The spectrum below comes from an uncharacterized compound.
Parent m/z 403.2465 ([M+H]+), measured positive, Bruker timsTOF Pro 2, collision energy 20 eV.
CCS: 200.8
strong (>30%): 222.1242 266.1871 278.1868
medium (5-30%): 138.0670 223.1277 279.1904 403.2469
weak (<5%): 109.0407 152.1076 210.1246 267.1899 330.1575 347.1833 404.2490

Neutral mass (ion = [M+H]+): 403.2465 - 1.0073 = 402.2392 Da.
63 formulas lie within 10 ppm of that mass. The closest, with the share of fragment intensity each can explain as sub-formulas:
C17H31FN6O4 +0.4 ppm, 98%
C20H30N6O3 +3.2 ppm, 98%
C18H32F2N6S +3.7 ppm, 98%
C15H31ClN10O +5.3 ppm, 98%
C14H31N10O2P +5.8 ppm, 98%
Coverage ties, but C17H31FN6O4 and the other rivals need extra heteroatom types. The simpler C20H30N6O3 is right (+3.2 ppm; RDBE 9).
Assign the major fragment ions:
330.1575 C16H20N5O3+, loss of C4H11N
278.1868 C15H24N3O2+, loss of C5H7N3O
266.1871 C14H24N3O2+, loss of C6H7N3O
222.1242 C11H16N3O2+, loss of C9H15N3O
138.0670 C6H8N3O+, loss of C14H23N3O2
109.0407 C5H5N2O+, loss of C15H26N4O2
Structural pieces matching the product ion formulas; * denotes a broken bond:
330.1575 *C(=O)CC(CNC(=O)c1c[nH]c(C)n1)C(*)c1cnn(CCOC)c1
278.1868 *CC1CC(=O)N(C(C)(C)C)C1c1cnn(CCOC)c1
266.1871 *C1CC(=O)N(C(C)(C)C)C1c1cnn(CCOC)c1
222.1242 *CC1CC(=O)N(*)C1c1cnn(CCOC)c1
Pretty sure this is COCCn1cc(C2C(CNC(=O)c3c[nH]c(C)n3)CC(=O)N2C(C)(C)C)cn1 - formula checks out as C20H30N6O3.
